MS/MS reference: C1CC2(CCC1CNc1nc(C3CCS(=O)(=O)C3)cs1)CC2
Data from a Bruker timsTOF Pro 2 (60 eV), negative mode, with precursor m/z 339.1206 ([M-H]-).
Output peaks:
- 65.015, 25
- 90.985, 93 <C2H3O2S->
- 105.043, 24
- 111.003, 48 <C4H3N2S->
- 111.028, 30
- 117.045, 170
- 123.001, 999 <C5H3N2S->
- 124.010, 627 <C5H4N2S->
- 137.017, 79 <C6H5N2S->
- 152.041, 50 <C7H8N2S->
- 163.126, 75
- 183.013, 132
